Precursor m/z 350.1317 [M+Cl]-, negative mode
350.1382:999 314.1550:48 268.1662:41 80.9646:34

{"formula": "C14H25N3O3S", "fragments": "314.1550 C14H24N3O3S-, 268.1662 C13H22N3O3-", "smiles": "CC(=O)NCCCNC(=O)C1CSCN1C(=O)C(C)(C)C", "instrument": "Orbitrap ID-X", "collision_energy": "NCE 20"}
